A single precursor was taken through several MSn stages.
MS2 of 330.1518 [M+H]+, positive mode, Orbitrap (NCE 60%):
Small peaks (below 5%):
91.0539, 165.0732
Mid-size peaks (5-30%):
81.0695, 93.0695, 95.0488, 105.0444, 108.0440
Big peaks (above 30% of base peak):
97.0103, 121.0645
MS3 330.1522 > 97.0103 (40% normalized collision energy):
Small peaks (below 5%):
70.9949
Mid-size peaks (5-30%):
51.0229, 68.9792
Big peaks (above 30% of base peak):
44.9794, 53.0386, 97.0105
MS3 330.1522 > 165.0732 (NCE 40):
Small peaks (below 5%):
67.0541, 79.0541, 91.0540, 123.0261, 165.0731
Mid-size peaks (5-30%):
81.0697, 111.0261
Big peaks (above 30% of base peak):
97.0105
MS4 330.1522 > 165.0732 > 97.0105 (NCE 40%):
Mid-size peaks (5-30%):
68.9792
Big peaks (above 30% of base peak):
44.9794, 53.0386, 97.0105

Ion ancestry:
C19H24NO2S+ -(C14H19NO2)-> C5H5S+
C19H24NO2S+ -(C9H11NO2)-> C10H13S+ -(C5H8)-> C5H5S+
1. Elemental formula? C19H23NO2S
2. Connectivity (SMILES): c1cc(C2(CNC(=O)C(C)Oc3ccccc3)CCCC2)cs1
